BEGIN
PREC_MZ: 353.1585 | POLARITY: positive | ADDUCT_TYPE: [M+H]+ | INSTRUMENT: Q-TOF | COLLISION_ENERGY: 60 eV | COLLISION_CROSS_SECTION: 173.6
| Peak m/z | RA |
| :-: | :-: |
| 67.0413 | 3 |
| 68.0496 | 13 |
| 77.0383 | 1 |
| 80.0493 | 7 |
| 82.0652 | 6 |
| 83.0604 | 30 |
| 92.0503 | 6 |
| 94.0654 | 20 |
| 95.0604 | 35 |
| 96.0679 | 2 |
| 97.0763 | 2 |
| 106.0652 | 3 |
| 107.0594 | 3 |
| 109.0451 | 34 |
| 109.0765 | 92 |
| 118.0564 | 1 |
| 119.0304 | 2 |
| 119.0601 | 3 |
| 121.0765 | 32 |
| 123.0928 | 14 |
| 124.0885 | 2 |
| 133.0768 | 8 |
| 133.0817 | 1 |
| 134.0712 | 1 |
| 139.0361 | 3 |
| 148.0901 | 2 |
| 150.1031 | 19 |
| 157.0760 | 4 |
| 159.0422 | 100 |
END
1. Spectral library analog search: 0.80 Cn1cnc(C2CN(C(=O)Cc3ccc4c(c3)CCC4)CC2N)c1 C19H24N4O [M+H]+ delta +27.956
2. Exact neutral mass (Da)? 352.1511
3. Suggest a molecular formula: C17H19F3N4O
4. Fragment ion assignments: 159.0422 C8H6F3+, 109.0765 C6H9N2+, 95.0604 C5H7N2+
5. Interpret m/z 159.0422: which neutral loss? C9H14N4O
6. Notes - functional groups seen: amide, primary amine, benzene ring, pyrrolidine, imidazole, trifluoromethyl
7. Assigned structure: Cn1cnc(C2CN(C(=O)Cc3ccccc3C(F)(F)F)CC2N)c1
